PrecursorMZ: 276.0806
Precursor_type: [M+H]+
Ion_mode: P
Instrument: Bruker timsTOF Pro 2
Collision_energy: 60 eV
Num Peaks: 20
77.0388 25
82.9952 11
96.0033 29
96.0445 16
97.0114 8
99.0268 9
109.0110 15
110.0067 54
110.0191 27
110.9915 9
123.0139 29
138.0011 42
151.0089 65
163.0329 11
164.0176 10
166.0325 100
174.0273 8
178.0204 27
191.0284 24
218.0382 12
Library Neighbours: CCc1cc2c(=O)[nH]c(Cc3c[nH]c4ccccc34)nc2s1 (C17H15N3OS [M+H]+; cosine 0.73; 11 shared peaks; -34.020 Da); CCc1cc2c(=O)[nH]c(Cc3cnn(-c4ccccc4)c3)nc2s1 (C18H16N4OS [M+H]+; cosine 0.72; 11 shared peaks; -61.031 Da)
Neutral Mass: 275.0728
Formula: C13H13N3O2S
Fragments: 218.0382 C10H8N3OS+; 191.0284 C9H7N2OS+; 178.0204 C8H6N2OS+; 163.0329 C8H7N2S+; 96.0445 C5H6NO+
Groups: thiophene; pyrimidine
Smiles: CCc1cc2c(=O)[nH]c(Cc3cc(C)on3)nc2s1
